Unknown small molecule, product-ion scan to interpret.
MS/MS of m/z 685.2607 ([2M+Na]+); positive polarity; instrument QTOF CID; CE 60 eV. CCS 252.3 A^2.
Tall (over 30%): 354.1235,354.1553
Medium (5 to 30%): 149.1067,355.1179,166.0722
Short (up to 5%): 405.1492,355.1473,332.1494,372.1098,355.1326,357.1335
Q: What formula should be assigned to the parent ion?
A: C34H42N6NaO4S2+
Q: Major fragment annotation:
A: 149.1067 C9H13N2+
Q: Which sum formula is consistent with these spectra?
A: C17H21N3O2S
Q: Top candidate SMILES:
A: Cc1nc2c(s1)CCCC2CN(C)C(=O)c1ccn(C)c(=O)c1
